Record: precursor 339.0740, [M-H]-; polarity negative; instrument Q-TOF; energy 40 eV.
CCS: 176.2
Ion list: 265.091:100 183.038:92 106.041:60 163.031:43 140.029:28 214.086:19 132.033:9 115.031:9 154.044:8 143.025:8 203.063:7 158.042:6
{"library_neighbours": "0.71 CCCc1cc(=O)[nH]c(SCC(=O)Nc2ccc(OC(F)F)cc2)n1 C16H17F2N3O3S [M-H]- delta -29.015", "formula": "C14H14F2N4O2S", "fragments": "158.042 C7H6F2NO-, 140.029 C5H6N3S-, 106.041 C5H4N3-", "smiles": "Cc1cc(N)nc(SCC(=O)Nc2ccc(OC(F)F)cc2)n1"}
